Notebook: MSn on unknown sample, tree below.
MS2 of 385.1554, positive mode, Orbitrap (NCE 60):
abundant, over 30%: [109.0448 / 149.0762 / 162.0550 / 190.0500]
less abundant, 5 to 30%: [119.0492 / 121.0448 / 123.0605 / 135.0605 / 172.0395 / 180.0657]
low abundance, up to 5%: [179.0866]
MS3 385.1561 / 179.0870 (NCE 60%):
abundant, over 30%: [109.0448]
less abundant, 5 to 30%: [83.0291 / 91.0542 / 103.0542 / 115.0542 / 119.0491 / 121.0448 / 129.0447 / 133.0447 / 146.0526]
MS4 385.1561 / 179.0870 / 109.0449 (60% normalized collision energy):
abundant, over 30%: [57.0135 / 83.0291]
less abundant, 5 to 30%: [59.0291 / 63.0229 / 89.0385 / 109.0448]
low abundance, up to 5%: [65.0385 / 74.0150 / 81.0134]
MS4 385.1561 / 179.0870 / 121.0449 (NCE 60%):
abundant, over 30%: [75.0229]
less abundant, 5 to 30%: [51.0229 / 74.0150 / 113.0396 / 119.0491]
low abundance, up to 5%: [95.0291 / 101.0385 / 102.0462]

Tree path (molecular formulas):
C21H22FN2O4+, minus C10H10N2O3 gives C11H12FO+, minus C4H6O gives C7H6F+
C21H22FN2O4+, minus C10H10N2O3 gives C11H12FO+, minus C3H6O gives C8H6F+
1. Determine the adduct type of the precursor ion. [M+H]+
2. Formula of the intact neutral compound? C21H21FN2O4
3. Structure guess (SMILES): CC1Oc2c(cccc2C(=O)NC2(c3ccc(F)cc3)CCOCC2)NC1=O
